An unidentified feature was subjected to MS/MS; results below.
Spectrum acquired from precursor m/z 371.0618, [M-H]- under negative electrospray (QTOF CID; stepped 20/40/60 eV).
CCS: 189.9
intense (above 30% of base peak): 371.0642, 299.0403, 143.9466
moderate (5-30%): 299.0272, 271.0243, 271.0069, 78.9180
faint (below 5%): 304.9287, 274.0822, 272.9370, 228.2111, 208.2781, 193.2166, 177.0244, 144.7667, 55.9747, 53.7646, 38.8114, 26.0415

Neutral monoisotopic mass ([M-H]-): 371.0618 + 1.0073 = 372.0691 Da
Allowing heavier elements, C15H21BrN2O4 fits at +1.6 ppm (RDBE 6).
My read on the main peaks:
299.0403 C12H16BrN2O2-, loss of C3H4O2
271.0243 C11H14BrNO2-, loss of C4H6NO2
143.9466 C4H3BrN-, loss of C11H17NO4
78.9180 Br-, loss of C15H20N2O4; bromide
Suggested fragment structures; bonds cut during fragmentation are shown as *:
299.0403 *N(CC1CCCO1)C(=O)c1cc(Br)cn1CC
143.9466 *c1cc(Br)cn1*
Name: 3-[1-(4-bromo-1-ethyl-1H-pyrrol-2-yl)-N-[(oxolan-2-yl)methyl]formamido]propanoic acid; Formula: C15H21BrN2O4; SMILES: CCn1cc(Br)cc1C(=O)N(CCC(=O)O)CC1CCCO1
